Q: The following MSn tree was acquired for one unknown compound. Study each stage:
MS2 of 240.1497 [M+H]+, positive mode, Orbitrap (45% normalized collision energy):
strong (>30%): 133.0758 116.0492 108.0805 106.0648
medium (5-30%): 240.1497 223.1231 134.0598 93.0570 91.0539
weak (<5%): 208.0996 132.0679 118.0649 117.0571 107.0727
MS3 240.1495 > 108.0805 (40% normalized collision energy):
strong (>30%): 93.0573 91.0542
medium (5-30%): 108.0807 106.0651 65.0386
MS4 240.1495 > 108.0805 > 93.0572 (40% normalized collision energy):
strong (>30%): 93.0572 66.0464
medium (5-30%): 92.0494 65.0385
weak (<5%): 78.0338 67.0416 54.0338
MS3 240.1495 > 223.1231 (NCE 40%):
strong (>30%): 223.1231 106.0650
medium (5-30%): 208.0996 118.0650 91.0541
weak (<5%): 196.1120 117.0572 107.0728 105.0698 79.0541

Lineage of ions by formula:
C15H18N3+ -(C8H8N2)-> C7H10N+ -(CH3)-> C6H7N+
C15H18N3+ -(H3N)-> C15H15N2+
MolecularFormula:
C15H17N3
Structure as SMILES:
Cc1ccccc1N=C(N)Nc1ccccc1C
Substance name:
1,3-Di-o-tolylguanidine
